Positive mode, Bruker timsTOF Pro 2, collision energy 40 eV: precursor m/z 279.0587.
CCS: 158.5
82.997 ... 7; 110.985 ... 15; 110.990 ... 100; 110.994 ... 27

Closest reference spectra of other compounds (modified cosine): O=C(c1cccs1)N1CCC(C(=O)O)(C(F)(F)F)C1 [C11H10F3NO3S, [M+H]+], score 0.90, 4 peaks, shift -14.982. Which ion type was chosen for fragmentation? [M+H]+. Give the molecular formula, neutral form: C13H11FN2O2S. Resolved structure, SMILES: NC(=O)C(NC(=O)c1ccsc1)c1ccc(F)cc1.
